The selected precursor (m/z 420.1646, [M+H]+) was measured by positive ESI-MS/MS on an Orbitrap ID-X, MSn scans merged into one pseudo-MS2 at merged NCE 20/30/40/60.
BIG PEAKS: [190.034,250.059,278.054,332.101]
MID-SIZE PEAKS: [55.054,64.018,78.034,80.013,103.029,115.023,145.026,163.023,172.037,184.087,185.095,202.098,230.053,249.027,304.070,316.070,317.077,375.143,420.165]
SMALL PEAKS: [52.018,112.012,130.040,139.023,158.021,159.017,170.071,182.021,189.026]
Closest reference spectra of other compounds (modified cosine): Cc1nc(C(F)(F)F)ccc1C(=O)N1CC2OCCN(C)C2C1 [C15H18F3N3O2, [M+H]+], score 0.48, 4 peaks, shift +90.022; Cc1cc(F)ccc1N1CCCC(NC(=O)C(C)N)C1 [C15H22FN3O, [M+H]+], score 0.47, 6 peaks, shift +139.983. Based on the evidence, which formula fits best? C20H20F3N5O2. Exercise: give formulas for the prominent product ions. 332.101 C17H13F3N3O+, 278.054 C13H7F3N3O+, 250.059 C12H7F3N3+, 184.087 C11H10N3+, 55.054 C4H7+. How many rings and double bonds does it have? 12. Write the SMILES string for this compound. C1CCC1n1c(CNC(C)C(N)=O)nc2ccc(Oc3cc(F)c(F)c(F)c3)nc21.
